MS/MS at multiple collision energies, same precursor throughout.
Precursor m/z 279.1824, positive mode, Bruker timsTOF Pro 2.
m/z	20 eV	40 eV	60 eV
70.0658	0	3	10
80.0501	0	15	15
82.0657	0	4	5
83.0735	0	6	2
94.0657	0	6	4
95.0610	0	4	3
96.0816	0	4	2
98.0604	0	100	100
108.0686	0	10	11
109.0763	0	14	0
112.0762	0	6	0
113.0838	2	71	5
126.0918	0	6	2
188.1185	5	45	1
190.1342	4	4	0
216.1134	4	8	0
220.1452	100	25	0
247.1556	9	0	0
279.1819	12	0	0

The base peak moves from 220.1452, C12H18N3O+, at the lowest energy to 98.0604, C5H8NO+, at the highest.
Which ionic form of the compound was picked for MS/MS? [M+H]+. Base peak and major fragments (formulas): 220.1452 C12H18N3O+; 188.1185 C11H14N3+; 109.0763 C6H9N2+; 108.0686 C6H8N2+; 98.0604 C5H8NO+; 80.0501 C5H6N+; 70.0658 C4H8N+. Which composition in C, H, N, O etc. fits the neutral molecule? C14H22N4O2. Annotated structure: CNC(=O)C1(COC)CCCN1Cc1cc(C)ncn1. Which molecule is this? 2-(methoxymethyl)-N-methyl-1-[(6-methylpyrimidin-4-yl)methyl]pyrrolidine-2-carboxamide.
